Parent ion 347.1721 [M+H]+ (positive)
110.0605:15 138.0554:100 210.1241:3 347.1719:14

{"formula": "C17H22N4O4", "fragments": "138.0554 C7H8NO2+; 110.0605 C6H8NO+", "smiles": "Cc1cc(CCC(=O)N2CC(C)OC(c3nc(C4CC4)no3)C2)no1", "instrument": "Bruker timsTOF Pro 2", "collision_energy": "stepped 20/40/60 eV", "ccs": "186.1"}
